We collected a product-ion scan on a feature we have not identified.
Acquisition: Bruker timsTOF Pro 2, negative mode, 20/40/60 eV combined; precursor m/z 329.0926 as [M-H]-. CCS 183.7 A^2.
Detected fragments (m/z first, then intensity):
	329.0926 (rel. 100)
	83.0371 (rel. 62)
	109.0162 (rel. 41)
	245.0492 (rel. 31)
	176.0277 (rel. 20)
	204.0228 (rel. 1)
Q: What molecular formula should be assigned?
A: C15H15ClN6O
Q: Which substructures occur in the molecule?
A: amide, benzene ring, pyrazole, aryl chloride
Q: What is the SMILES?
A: Cc1nn(-c2ccc(Cl)cc2)c(C)c1CC(=O)Nc1nnc[nH]1
